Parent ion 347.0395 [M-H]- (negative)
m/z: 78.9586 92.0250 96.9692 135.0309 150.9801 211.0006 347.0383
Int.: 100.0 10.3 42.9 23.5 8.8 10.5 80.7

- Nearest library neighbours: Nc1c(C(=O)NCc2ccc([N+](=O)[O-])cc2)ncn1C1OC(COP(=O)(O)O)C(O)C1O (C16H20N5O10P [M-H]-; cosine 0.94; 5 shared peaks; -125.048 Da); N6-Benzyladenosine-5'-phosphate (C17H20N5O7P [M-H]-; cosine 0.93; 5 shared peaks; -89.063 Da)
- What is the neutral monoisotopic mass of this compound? 348.0471
- Identify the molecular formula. C10H13N4O8P
- Best-matching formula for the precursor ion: C10H12N4O8P-
- Major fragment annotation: 135.0309 C5H3N4O-; 96.9692 H2O4P-; 78.9586 O3P-
- How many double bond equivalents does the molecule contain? 7
- Assign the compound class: Purine ribonucleotides
- Molecule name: IMP
- Resolved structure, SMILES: O=c1nc[nH]c2c1ncn2C1OC(COP(=O)(O)O)C(O)C1O
- Instrument: Orbitrap ID-X
- Which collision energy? stepped or merged NCE 20/30/60
